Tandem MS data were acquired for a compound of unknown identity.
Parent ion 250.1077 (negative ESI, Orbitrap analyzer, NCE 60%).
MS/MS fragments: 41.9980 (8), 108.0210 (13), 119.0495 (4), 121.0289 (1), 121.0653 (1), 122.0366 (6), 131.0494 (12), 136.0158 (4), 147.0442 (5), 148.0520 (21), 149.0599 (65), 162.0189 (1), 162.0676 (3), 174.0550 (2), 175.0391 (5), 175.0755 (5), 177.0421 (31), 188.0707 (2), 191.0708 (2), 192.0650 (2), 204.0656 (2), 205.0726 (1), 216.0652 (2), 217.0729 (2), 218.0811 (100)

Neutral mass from [M-H]-: 250.1077 + 1.0073 = 251.1150 Da.
With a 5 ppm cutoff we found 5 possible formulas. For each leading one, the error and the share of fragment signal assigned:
C7H18N5O3P +1.0 ppm, 63%
C11H19F2NOS -2.3 ppm, 52%
C13H17NO4 -3.1 ppm, 98%
Best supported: C13H17NO4, mass error -3.1 ppm, RDBE 6.
The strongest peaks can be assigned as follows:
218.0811 C12H12NO3-, loss of methanol (CH4O)
177.0421 C9H7NO3-, loss of C4H9O
149.0599 C9H9O2-, loss of C4H7NO2
148.0520 C9H8O2-, loss of C4H8NO2
131.0494 C9H7O-, loss of C4H9NO3
Bond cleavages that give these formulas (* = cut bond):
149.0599 *Oc1cc(CC=C)cc(*)c1O
148.0520 *Oc1cc(CC=C)cc(*)c1O
131.0494 *c1cc(CC=C)cc(*)c1O
Compound: Alibendol. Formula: C13H17NO4. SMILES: C=CCc1cc(OC)c(O)c(C(=O)NCCO)c1.
